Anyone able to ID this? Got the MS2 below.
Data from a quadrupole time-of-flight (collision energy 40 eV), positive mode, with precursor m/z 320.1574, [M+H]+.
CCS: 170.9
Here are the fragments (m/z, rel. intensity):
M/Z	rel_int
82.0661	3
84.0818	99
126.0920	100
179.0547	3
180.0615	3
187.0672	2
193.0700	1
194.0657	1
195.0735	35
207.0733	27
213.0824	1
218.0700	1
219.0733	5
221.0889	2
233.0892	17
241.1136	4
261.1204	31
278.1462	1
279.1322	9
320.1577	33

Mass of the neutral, [M+H]+ basis: 320.1574 - 1.0073 = 319.1501 Da
31 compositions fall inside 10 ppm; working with C17H19F2N3O (+1.6 ppm; RDBE 9).
Annotated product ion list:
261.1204 C15H15F2N2+, loss of C2H5NO
207.0733 C11H9F2N2+, loss of C6H11NO
195.0735 C10H9F2N2+, loss of C7H11NO
126.0920 C7H12NO+, loss of C10H8F2N2
84.0818 C5H10N+, loss of C12H10F2N2O; tetrahydropyridinium (piperidine type)
Each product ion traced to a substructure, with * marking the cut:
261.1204 *C1CCCN(c2cc(C)nc3c(F)c(F)ccc23)C1
195.0735 *N(*)c1cc(C)nc2c(F)c(F)ccc12
126.0920 *CCCC(C*)NC(C)=O
84.0818 *C1CCCN(*)C1
Hit: N-[1-(7,8-difluoro-2-methylquinolin-4-yl)piperidin-3-yl]acetamide, C17H19F2N3O, CC(=O)NC1CCCN(c2cc(C)nc3c(F)c(F)ccc23)C1
